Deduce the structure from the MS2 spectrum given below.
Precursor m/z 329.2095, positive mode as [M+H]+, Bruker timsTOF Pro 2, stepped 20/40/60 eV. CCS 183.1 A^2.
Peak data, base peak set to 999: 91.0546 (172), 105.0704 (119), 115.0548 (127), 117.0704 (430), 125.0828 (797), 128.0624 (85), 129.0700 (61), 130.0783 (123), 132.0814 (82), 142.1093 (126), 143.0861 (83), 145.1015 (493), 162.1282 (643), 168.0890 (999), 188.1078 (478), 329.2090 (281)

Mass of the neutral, [M+H]+ basis: 329.2095 - 1.0073 = 328.2022 Da
We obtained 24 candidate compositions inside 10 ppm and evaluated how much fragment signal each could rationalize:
C14H25FN6O2 -0.2 ppm, 84%
C15H29N4O2P -1.8 ppm, 59%
C17H24N6O +3.2 ppm, 100%
C14H28N6OS -7.0 ppm, 83%
Record: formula C17H24N6O; mass accuracy +3.2 ppm; RDBE 9; chosen by fragment support.
Key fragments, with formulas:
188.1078 C12H14NO+, loss of C5H11N5
168.0890 C6H10N5O+, loss of C11H15N
162.1282 C11H16N+, loss of C6H9N5O
145.1015 C11H13+, loss of C6H12N6O
125.0828 C5H9N4+, loss of C12H16N2O
Which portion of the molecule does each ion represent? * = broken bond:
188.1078 *C(=O)N1CCc2ccccc2C1CC
168.0890 *C(=O)NCc1nnc(N(C)C)[nH]1
162.1282 *N1CCc2ccccc2C1CC
145.1015 *CCc1ccccc1C(*)CC
Formula C17H24N6O - structure CCC1c2ccccc2CCN1C(=O)NCc1nnc(N(C)C)[nH]1.
